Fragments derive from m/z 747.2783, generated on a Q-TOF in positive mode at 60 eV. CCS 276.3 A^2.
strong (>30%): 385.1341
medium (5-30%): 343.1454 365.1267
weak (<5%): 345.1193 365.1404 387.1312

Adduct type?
[2M+Na]+
Formula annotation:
C19H20F2N2O3
What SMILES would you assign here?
COc1ccc(C)c2c1N(C(=O)c1ccc(OCC(F)F)nc1)CCC2
Name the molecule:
1-[6-(2,2-difluoroethoxy)pyridine-3-carbonyl]-8-methoxy-5-methyl-1,2,3,4-tetrahydroquinoline
